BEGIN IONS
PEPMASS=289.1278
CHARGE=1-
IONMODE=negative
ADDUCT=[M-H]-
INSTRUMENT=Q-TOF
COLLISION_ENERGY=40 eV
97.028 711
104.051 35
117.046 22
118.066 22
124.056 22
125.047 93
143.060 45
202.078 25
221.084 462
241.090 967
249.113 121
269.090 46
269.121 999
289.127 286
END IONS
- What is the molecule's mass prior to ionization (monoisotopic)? 290.1354
- Precursor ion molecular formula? C12H16F3N4O-
- Which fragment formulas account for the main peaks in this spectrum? 269.121 C12H15F2N4O-, 241.090 C10H11F2N4O-, 97.028 C3H4F3-
- What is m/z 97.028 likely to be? C3H4F3-
- Which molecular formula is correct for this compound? C12H17F3N4O
- Notes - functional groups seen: tertiary amine, piperidine, trifluoromethyl
- Top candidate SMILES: O=c1nc(CN2CCC(C(F)(F)F)C3(CCC3)C2)[nH][nH]1
